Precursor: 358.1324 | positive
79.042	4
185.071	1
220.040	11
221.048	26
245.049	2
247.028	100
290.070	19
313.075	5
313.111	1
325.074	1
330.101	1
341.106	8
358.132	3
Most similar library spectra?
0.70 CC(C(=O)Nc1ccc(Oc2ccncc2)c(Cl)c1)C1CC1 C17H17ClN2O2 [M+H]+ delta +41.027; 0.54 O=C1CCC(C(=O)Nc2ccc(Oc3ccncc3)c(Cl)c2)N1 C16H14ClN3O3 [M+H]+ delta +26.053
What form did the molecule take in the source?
[M+H]+
Exact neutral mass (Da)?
357.1244
Formulas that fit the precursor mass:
C19H20ClN3O2 (+2.0 ppm), C18H20N3O3P (+2.5 ppm), C14H21Cl2N7 (+4.4 ppm); 72 CHNOPSFCl formulas within 10 ppm
What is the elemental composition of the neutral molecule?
C19H20ClN3O2
Parent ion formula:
C19H21ClN3O2+
Determine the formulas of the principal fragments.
341.106 C19H18ClN2O2+; 313.075 C17H14ClN2O2+; 290.070 C14H13ClN3O2+; 247.028 C12H8ClN2O2+; 221.048 C11H10ClN2O+; 79.042 C5H5N+
Neutral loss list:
H3N (ammonia) to 341.106
What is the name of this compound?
2-amino-N-[3-chloro-4-(pyridin-4-yloxy)phenyl]spiro[3.3]heptane-2-carboxamide
Assigned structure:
NC1(C(=O)Nc2ccc(Oc3ccncc3)c(Cl)c2)CC2(CCC2)C1
Instrument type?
Bruker timsTOF Pro 2
CE:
40 eV
Collision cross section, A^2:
199.2
